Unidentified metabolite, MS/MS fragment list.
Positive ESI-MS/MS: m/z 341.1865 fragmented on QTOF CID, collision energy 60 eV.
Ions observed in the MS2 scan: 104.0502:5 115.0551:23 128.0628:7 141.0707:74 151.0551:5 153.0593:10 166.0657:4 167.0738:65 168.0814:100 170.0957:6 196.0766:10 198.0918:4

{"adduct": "[M+H]+", "formula": "C20H24N2O3", "smiles": "COCC1CC(OC)CN1C(=O)c1ccc(-c2ccccc2)nc1C"}
